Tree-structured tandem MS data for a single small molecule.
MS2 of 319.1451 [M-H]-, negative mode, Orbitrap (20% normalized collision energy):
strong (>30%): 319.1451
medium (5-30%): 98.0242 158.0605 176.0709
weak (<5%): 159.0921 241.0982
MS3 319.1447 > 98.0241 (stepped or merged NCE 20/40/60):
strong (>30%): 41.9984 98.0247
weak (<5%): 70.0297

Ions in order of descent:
C20H19N2O2- -(C16H15N)-> C4H4NO2-
Formula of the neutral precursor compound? C20H20N2O2. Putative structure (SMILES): O=C(CCC(=O)c1ccccc1)NCCc1c[nH]c2ccccc12.
